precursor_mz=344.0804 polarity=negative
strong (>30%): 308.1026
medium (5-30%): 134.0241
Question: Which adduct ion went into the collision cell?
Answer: [M+Cl]-
Question: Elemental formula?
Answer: C17H15N3O3
Question: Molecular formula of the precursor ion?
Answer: C17H15ClN3O3-
Question: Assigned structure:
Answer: O=C(CCn1c(=O)oc2ccccc21)NN=Cc1ccccc1
Question: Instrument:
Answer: Orbitrap ID-X
Question: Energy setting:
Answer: NCE 15%
